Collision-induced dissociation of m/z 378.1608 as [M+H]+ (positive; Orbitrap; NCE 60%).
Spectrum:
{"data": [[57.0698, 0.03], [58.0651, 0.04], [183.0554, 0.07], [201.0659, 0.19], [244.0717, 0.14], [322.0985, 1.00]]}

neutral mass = 377.1540
diagnostic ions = 57.0698 = butyl cation
formula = C22H20FN3O2
smiles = CC(C)Cn1c(-c2ccc(F)cc2)nc2c(c(=O)c3ccccc3n2C)c1=O
